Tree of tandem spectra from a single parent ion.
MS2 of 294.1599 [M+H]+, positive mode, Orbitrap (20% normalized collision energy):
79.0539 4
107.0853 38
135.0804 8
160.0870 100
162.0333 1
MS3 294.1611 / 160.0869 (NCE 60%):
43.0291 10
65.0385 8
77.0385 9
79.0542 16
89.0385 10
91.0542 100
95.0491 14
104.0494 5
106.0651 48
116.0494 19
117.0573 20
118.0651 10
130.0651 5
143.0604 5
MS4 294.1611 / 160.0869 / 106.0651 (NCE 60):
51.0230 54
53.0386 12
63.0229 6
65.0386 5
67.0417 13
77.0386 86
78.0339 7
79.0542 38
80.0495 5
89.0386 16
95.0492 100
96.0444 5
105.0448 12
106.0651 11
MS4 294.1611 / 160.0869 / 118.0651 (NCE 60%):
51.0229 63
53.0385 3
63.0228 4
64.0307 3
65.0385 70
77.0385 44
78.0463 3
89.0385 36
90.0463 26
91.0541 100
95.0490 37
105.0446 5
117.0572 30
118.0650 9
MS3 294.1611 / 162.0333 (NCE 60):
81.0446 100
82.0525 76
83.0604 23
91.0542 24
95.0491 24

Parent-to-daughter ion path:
C18H20N3O+, minus C9H10O gives C9H10N3+, minus C2H2N2 gives C7H8N+
C18H20N3O+, minus C9H10O gives C9H10N3+, minus CH2N2 gives C8H8N+
Molecular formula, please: C18H19N3O. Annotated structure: O=C(Nc1[nH]ncc1-c1ccccc1)C1CC2C=CC1CC2. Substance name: rac-(1R,2R,4R)-N-(4-phenyl-1H-pyrazol-5-yl)bicyclo[2.2.2]oct-5-ene-2-carboxamide.
